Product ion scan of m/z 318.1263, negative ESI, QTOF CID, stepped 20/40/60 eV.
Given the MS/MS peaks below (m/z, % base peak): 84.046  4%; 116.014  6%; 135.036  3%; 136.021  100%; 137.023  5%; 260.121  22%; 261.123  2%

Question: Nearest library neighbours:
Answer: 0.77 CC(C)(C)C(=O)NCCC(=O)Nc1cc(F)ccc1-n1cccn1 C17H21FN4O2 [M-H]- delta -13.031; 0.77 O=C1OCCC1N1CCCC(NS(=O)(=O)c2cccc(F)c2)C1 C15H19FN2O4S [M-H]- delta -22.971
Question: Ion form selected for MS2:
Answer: [M-H]-
Question: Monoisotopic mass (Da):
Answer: 319.1332
Question: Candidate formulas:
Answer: C16H18FN3O3 (+1.1 ppm), C9H24ClFN5O2P (-1.4 ppm), C11H19ClFN7O (+3.8 ppm); 43 CHNOPSFCl formulas within 10 ppm
Question: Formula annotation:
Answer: C16H18FN3O3
Question: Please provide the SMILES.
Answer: N#Cc1ccc(OCC(=O)NCCCN2CCCC2=O)cc1F
